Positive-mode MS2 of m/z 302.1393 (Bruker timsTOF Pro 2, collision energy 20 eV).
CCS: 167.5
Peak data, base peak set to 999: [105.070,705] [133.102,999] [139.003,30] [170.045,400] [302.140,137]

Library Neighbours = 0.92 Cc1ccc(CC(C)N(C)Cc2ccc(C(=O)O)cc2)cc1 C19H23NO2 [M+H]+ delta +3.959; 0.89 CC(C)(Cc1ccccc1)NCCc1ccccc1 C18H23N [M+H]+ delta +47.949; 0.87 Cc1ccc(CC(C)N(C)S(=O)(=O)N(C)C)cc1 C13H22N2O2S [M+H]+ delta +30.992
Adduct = [M+H]+
Candidate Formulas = C10H25ClN3O3P (-0.6 ppm), C17H19NO4 (+2.0 ppm), C14H23NO4S (-9.2 ppm); 32 CHNOPSFCl formulas within 10 ppm
Formula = C17H19NO4
Groups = carboxylic acid; amide; benzene ring; furan
Smiles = c1(CC(C)N(C)C(=O)c2ccc(C(=O)O)o2)ccc(C)cc1
